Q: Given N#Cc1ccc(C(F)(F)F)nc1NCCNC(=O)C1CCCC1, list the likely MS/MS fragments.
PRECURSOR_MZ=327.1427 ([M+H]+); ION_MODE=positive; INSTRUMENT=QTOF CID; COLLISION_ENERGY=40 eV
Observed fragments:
```
{69.0702, 818} C5H9+
{97.0650, 62} C6H9O+
{140.1073, 207} C8H14NO+
{144.0558, 21} C8H6N3+
{174.0468, 50} C9H5FN3+
{194.0534, 116}
{214.0593, 1000} C9H7F3N3+
```
Collision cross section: 172.4
